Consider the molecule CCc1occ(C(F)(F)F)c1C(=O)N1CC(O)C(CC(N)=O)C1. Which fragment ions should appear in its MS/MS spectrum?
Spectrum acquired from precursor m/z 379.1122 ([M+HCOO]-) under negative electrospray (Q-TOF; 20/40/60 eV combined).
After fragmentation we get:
117.0211   2.1%, 165.0231   3.0%, 245.0929   2.8%, 248.0543   2.6%, 255.0781   2.2%, 273.0888   21.2%, 275.0839   3.7%, 293.0953   34.4%, 315.0968   2.7%, 333.1069   100.0%.
